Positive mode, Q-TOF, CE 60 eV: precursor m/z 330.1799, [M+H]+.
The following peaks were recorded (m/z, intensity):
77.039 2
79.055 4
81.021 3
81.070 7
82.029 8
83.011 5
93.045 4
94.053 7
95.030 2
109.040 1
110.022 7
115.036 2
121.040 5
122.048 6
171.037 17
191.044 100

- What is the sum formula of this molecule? C16H22F3N3O
- Name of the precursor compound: 2-[3-methyl-1-(2,2,2-trifluoroethyl)-1H-pyrazole-4-carbonyl]-1-(propan-2-yl)-2-azaspiro[3.3]heptane
- Structure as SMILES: Cc1nn(CC(F)(F)F)cc1C(=O)N1CC2(CCC2)C1C(C)C
